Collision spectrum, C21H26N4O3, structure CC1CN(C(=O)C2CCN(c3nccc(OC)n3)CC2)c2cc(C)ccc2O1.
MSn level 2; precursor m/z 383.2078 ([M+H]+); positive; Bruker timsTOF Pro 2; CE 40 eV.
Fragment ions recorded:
m/z       intensity
192.1139  100
138.0668  74
220.1087  57
164.0851  24
109.0402  7
190.0981  6
202.0985  5
191.1057  5
CCS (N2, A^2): 193.7
